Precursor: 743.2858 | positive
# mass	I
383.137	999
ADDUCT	[2M+Na]+
NEUTRAL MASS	360.1474
FORMULA	C22H20N2O3
PRECURSOR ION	C44H40N4NaO6+
FRAGMENTS	383.137 C22H20N2NaO3+
INSTRUMENT	Bruker timsTOF Pro 2
COLLISION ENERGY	40 eV
CCS	281.9
